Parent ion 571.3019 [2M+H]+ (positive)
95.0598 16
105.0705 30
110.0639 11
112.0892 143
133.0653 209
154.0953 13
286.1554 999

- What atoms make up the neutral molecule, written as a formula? C16H19N3O2
- Which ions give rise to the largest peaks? 286.1554 C16H20N3O2+; 133.0653 C9H9O+; 105.0705 C8H9+
- Ring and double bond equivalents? 9
- Structural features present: amide, benzene ring, pyrazole
- Annotation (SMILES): Cc1n[nH]c(C)c1NC(=O)CC1CCOc2ccccc21
- Identity: 2-(3,4-dihydro-2H-1-benzopyran-4-yl)-N-(3,5-dimethyl-1H-pyrazol-4-yl)acetamide
- Instrument: Bruker timsTOF Pro 2
- Which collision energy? 20/40/60 eV combined
- Collision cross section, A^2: 233.2
